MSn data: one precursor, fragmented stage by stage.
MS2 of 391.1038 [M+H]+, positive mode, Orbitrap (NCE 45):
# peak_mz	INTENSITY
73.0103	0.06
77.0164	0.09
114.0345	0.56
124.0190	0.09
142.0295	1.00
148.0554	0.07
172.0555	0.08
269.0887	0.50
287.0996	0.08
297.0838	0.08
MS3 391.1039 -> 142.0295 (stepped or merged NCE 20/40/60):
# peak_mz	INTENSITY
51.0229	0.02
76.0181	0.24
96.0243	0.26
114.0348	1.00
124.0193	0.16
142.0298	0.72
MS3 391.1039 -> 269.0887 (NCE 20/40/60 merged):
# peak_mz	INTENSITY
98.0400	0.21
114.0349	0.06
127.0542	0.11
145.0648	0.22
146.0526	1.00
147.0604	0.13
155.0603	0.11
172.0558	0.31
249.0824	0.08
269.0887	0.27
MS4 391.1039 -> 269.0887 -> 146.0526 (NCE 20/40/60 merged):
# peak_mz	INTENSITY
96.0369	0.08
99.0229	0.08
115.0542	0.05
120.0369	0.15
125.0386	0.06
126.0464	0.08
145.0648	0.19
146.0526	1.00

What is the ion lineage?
C18H17F2N4O2S+ -(C2H6N2O2S)-> C16H11F2N2+ -(C6H4FN2)-> C10H7F+
{"formula": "C18H16F2N4O2S", "smiles": "NC1=NC2(c3cc(NC(=O)c4ccc(F)cn4)ccc3F)COCC2CS1"}
